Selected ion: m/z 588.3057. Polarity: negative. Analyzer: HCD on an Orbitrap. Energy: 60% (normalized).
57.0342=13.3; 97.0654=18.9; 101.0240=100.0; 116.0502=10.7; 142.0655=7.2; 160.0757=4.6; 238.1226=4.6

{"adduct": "[M-H]-", "neutral_mass": "589.3152", "candidate_formulas": "C21H45ClF5N7O4 (-2.0 ppm), C27H45F2N5O5S (+3.4 ppm), C34H43N3O6 (-3.7 ppm), C25H45F2N9OS2 (-4.5 ppm); 153 CHNOPSFCl formulas within 5 ppm", "formula": "C34H43N3O6", "precursor_ion": "C34H42N3O6-", "fragments": "238.1226 C16H16NO-; 142.0655 C10H8N-; 116.0502 C8H6N-; 97.0654 C6H9O-", "smiles": "C12C(C)=C(C)C(O)C3C=CCC(C)C=C(C)C(O)C(O)C(NC(C)=O)CC(=O)C31C(=O)NC2Cc1c[nH]c2ccccc12"}
